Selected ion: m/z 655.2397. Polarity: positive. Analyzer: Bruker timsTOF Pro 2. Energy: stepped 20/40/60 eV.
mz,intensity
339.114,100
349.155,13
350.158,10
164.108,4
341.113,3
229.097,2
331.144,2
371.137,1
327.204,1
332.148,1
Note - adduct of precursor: [2M+Na]+
Empirical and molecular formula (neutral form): C17H20N2O2S
2D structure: COCc1ncsc1C(=O)NC1CC(C)(C)c2ccccc21
